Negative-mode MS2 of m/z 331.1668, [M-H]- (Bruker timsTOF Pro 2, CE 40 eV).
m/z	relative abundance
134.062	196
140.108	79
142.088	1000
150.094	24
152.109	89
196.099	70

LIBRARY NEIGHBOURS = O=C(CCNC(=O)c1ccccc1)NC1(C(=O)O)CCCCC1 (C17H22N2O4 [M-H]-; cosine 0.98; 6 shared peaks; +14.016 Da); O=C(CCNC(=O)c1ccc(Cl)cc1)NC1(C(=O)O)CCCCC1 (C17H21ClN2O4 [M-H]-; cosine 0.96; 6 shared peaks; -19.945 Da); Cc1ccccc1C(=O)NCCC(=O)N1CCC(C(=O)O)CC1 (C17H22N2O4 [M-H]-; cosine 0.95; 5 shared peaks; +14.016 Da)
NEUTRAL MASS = 332.1736
CANDIDATE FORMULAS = C18H30ClFS (0.0 ppm), C18H24N2O4 (+1.4 ppm), C16H26F2N2OS (+2.1 ppm); 34 CHNOPSFCl formulas within 10 ppm
FORMULA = C18H24N2O4
SMILES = Cc1ccccc1C(=O)NCCC(=O)NC1(C(=O)O)CCCCC1
